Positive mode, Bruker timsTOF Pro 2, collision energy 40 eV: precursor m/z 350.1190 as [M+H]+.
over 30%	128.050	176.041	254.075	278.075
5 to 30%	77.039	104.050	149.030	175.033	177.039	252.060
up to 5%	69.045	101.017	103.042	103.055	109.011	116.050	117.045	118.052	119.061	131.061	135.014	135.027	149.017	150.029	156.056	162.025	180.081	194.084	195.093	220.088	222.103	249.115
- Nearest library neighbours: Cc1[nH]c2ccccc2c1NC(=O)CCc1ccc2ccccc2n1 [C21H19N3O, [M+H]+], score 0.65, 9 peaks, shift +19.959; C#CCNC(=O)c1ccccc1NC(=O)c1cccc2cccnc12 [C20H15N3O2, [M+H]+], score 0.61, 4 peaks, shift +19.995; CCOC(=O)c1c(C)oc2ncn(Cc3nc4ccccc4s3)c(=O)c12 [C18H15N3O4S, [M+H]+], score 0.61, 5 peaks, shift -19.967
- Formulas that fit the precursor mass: C13H17F6NO3 (+1.3 ppm), C17H15N7S (+2.2 ppm), C19H13F2N5 (-6.2 ppm), C16H14F3N5O (-9.5 ppm); 86 CHNOPSFCl formulas within 10 ppm
- Which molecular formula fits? C17H15N7S
- Formula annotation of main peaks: 254.075 C14H12N3S+; 252.060 C14H10N3S+; 175.033 C9H7N2S+; 77.039 C6H5+
- Diagnostic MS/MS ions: 77.039 = phenyl
- Substructure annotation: thioether; benzene ring
- Structure, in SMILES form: c1(-c2ccccc2)nnc(SCc2nnn(C)n2)n1-c1ccccc1
- What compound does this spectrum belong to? 5-{[(4,5-diphenyl-4H-1,2,4-triazol-3-yl)sulfanyl]methyl}-2-methyl-2H-1,2,3,4-tetrazole
